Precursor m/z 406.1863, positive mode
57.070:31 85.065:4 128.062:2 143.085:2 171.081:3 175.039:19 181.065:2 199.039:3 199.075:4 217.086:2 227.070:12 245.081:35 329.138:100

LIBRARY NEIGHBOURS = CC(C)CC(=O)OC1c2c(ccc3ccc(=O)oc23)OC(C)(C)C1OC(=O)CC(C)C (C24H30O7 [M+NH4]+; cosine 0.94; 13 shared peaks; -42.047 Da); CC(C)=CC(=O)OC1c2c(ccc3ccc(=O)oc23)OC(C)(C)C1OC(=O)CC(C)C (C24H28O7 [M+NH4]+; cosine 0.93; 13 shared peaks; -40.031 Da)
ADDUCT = [M+NH4]+
FORMULA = C21H24O7
PRECURSOR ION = C21H28NO7+
FRAGMENTS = 329.138 C19H21O5+; 245.081 C14H13O4+; 227.070 C14H11O3+; 175.039 C10H7O3+; 57.070 C4H9+
DIAGNOSTIC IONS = 57.070 = butyl cation
CLASS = Phenylpropanoids and polyketides > Coumarins and derivatives > Pyranocoumarins
SMILES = CCC(C)C(=O)OC1C(OC(C)=O)c2c(ccc3ccc(=O)oc23)OC1(C)C
NAME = Visnadine
REPORTED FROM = Ammi visnaga, Ferulopsis hystrix
INSTRUMENT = Orbitrap ID-X
COLLISION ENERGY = merged NCE 15/20/60
